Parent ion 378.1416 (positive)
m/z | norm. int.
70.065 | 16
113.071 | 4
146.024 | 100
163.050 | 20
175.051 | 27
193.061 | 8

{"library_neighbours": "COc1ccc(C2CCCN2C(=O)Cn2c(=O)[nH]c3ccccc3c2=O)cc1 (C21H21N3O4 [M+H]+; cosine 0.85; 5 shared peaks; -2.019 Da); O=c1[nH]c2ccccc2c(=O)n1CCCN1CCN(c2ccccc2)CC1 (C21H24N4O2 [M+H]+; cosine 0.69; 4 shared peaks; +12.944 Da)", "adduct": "[M+H]+", "neutral_mass": "377.1335", "formula": "C16H19N5O6", "fragments": "175.051 C9H7N2O2+; 163.050 C8H7N2O2+; 146.024 C8H4NO2+; 113.071 C5H9N2O+; 70.065 C4H8N+", "class": "Organic acids and derivatives / Carboxylic acids and derivatives", "smiles": "NC(=O)NCCCC(NC(=O)Cn1c(=O)[nH]c2ccccc2c1=O)C(=O)O", "instrument": "Orbitrap ID-X", "collision_energy": "NCE 60"}
